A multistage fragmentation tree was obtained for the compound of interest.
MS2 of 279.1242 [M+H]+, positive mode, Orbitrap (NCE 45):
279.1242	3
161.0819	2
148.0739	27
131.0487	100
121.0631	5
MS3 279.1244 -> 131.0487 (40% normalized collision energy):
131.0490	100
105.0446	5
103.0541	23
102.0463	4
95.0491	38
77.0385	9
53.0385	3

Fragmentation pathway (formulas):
C16H15N4O+ -(C7H8N4)-> C9H7O+
Formula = C16H14N4O
Smiles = c1nc2n[nH]c(C)c2cc1NCc1ccc2occc2c1
